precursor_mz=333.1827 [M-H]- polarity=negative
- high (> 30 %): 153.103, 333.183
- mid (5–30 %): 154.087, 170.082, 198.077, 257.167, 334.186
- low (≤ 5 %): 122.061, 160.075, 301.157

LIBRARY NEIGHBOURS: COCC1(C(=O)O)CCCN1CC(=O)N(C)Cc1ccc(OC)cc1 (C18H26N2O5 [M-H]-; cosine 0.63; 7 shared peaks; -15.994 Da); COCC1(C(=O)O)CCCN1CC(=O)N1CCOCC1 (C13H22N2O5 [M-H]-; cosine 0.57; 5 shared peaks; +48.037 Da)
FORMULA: C18H26N2O4
FRAGMENTS: 257.167 C16H21N2O-; 198.077 C9H12NO4-; 170.082 C8H12NO3-; 154.087 C8H12NO2-; 153.103 C8H13N2O-; 122.061 C7H8NO-
GROUPS: carboxylic acid; amide; methoxy; tertiary amine; benzene ring; pyrrolidine
SMILES: COCC1(C(=O)O)CCCN1CC(=O)N(C)Cc1ccccc1C
INSTRUMENT: Bruker timsTOF Pro 2
COLLISION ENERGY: 20 eV
CCS: 179.8
